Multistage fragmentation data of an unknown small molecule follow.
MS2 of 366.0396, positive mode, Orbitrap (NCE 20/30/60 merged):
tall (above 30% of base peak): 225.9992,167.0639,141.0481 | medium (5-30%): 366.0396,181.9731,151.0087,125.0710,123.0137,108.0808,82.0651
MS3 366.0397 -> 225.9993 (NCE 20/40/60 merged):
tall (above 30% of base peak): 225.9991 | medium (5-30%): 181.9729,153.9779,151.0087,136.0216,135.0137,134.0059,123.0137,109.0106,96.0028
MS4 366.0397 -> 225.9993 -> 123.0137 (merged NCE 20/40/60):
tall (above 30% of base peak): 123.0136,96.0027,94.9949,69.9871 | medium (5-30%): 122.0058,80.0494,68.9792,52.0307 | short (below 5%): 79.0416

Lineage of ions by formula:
C15H16N3O2S3+ -(C6H8N2S)-> C9H8NO2S2+ -(C3H3O2S)-> C6H5NS+
Q: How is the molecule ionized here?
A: [M+H]+
Q: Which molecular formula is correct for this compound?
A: C15H15N3O2S3
Q: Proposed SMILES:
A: Cc1cc(C)nc(SCCS(=O)(=O)c2nc3ccccc3s2)n1
